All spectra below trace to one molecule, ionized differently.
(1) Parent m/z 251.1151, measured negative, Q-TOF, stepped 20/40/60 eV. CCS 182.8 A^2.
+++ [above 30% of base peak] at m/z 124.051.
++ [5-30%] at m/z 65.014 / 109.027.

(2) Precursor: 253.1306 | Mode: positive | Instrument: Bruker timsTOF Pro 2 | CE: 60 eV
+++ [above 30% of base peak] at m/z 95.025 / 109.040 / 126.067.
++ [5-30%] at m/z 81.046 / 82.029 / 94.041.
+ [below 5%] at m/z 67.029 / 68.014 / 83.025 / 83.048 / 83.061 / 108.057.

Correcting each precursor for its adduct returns 252.1224 from 251.1151 as [M-H]-; 252.1233 from 253.1306 as [M+H]+.
formula	C11H16N4O3
fragments	from the [M+H]+ precursor, 126.067 C5H8N3O+, 109.040 C5H5N2O+, 95.025 C4H3N2O+, 94.041 C4H4N3+, 82.029 C4H4NO+
smiles	COc1nccc(NC(=O)NCC2CCCO2)n1
